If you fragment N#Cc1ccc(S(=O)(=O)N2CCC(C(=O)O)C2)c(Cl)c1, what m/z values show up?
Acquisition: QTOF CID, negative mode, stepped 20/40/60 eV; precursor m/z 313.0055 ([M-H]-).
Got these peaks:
STRONG [above 30% of base peak]: [205.0539	269.0154]
MEDIUM [5-30%]: [135.9958	142.0661	151.0066	233.0388	277.0286	313.0050]
WEAK [below 5%]: [115.0295	118.0289	164.0147	199.9578]
